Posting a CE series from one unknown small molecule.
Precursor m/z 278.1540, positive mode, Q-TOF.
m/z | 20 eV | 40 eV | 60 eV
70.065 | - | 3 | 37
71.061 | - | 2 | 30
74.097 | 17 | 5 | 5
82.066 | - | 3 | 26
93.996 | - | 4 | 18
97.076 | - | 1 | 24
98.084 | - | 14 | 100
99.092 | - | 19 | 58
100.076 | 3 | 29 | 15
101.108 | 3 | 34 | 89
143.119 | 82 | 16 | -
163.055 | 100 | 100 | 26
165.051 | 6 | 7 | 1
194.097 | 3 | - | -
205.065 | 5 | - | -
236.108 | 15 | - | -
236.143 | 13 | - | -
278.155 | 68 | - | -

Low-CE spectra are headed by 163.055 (C5H11N2O2S+); high-CE spectra are headed by 98.084 (C5H10N2+).
{"adduct": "[M+H]+", "fragments": "236.143 C9H22N3O2S+, 236.108 C8H18N3O3S+, 163.055 C5H11N2O2S+, 143.119 C7H15N2O+, 101.108 C5H13N2+, 100.076 C5H10NO+, 99.092 C5H11N2+, 98.084 C5H10N2+", "formula": "C11H23N3O3S", "smiles": "CC(=O)N1CCCN(S(=O)(=O)N(C)C(C)C)CC1", "name": "4-acetyl-N-methyl-N-(propan-2-yl)-1,4-diazepane-1-sulfonamide"}
